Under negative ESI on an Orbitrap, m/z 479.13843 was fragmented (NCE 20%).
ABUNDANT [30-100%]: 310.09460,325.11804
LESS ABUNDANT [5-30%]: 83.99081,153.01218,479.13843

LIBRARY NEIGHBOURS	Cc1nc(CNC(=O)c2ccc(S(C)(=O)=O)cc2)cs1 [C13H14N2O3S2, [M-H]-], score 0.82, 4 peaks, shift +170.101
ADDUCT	[M-H]-
CANDIDATE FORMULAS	C21H30F2O6S2 (+1.1 ppm), C24H24N4O5S (-2.2 ppm), C20H26ClN6O4P (+3.2 ppm), C19H22ClFN8O4 (+4.3 ppm); 186 CHNOPSFCl formulas within 5 ppm
FORMULA	C24H24N4O5S
FRAGMENTS	325.11804 C18H17N2O4-; 310.09460 C17H14N2O4-; 153.01218 C6H5N2OS-; 83.99081 C3H2NS-
CLASS	Ethers
SMILES	COc1cc(Oc2ccnc3cc(OC)c(OC)cc23)ccc1NC(=O)NC(C)c1nccs1
